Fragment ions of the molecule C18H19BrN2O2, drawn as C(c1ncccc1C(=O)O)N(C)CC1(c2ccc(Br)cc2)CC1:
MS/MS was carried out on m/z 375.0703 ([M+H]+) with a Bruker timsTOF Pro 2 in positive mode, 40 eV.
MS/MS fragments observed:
High (over 30%)	129.0706, 130.0785, 180.9652
Mid (5 to 30%)	102.0474, 115.0548, 124.0399, 136.0400, 149.0717, 167.0821, 168.9653, 208.9967
Low (up to 5%)	80.0502, 92.0503, 108.0452, 123.0919, 128.0619
Collision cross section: 174.2
